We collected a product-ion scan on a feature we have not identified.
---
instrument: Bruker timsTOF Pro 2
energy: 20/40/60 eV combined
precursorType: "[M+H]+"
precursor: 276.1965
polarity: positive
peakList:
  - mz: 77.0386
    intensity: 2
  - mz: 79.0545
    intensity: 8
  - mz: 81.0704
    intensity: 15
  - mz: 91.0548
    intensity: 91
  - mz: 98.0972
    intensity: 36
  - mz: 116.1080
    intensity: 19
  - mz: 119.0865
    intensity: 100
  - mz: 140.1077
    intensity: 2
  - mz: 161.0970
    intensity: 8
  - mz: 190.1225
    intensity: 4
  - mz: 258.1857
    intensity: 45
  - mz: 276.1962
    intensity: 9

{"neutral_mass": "275.1885", "formula": "C17H25NO2", "groups": "amide, alcohol, benzene ring", "smiles": "CC(C)(CC(=O)NCC1CCCC1O)c1ccccc1"}
